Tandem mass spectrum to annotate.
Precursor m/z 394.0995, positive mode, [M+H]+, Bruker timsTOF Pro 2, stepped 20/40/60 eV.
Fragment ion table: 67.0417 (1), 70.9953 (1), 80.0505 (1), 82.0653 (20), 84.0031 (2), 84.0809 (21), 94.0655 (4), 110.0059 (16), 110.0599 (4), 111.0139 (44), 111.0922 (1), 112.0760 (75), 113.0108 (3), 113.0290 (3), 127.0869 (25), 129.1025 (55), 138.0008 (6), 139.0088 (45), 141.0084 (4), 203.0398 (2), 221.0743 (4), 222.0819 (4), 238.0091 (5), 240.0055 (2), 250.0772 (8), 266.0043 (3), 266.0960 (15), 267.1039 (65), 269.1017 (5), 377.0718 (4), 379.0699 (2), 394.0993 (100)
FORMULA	C18H20ClN3O3S
SMILES	NC(=O)C1CCN(C(=O)Cc2csc(COc3ccc(Cl)cc3)n2)CC1
